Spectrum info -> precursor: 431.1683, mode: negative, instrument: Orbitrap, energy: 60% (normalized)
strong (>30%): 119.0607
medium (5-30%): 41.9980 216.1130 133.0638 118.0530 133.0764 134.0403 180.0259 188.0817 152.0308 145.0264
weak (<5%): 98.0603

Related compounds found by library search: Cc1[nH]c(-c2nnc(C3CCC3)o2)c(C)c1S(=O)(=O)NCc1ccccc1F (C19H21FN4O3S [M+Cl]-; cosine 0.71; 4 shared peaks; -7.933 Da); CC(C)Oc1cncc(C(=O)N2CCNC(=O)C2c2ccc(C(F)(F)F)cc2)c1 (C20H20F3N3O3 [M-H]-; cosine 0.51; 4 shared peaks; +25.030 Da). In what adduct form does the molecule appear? [M-H]-. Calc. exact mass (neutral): 432.1773. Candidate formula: C22H23F3N4O2. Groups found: amide; benzene ring; trifluoromethyl. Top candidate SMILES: Cc1cc(-c2nnc(C3CCC3)o2)c(C)n1CC(=O)NCc1ccccc1C(F)(F)F.
